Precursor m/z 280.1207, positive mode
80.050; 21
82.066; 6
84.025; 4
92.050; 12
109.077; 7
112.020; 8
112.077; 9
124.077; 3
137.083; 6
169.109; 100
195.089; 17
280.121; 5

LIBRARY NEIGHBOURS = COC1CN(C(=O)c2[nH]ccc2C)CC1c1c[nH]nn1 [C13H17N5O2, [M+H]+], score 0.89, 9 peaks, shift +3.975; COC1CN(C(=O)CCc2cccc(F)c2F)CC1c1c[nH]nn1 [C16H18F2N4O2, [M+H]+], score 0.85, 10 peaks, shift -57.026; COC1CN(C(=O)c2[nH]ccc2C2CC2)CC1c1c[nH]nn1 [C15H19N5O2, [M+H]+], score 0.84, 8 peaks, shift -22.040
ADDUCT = [M+H]+
FORMULA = C12H14FN5O2
GROUPS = amide, methoxy, pyrrolidine, aryl fluoride
SMILES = C1(OC)CN(C(=O)c2cc(F)c[nH]2)CC1c1c[nH]nn1
INSTRUMENT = Bruker timsTOF Pro 2
COLLISION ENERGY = stepped 20/40/60 eV
CCS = 160.4
